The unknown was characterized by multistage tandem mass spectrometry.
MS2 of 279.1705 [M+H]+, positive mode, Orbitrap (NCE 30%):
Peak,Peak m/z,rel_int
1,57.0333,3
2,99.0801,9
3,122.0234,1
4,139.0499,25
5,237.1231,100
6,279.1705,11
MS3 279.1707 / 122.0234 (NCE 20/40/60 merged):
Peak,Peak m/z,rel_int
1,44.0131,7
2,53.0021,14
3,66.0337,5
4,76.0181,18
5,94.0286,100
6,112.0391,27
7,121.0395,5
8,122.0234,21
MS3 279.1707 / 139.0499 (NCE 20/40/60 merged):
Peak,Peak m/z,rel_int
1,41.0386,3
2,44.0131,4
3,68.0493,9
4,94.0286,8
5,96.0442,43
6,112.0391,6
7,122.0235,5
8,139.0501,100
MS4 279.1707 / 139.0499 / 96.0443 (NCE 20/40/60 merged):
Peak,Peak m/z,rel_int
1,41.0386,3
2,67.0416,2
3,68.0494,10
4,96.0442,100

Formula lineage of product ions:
C15H23N2O3+, minus C9H19NO gives C6H4NO2+
C15H23N2O3+, minus C9H16O gives C6H7N2O2+, minus CHNO gives C5H6NO+
FORMULA: C15H22N2O3
SMILES: CC(C)Oc1cncc(C(=O)NC2(C)CCCOC2)c1
